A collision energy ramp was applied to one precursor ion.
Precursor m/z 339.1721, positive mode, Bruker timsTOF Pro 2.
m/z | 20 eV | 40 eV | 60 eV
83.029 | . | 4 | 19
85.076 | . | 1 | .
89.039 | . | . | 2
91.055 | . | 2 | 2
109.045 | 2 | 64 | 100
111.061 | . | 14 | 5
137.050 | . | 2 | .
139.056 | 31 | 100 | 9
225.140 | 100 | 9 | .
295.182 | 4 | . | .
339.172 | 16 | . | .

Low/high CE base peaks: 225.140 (C12H18FN2O+) / 109.045 (C7H6F+).
adduct	[M+H]+
formula	C17H23FN2O4
smiles	CCC(C(=O)O)C(=O)N1CCN(Cc2cc(F)ccc2OC)CC1
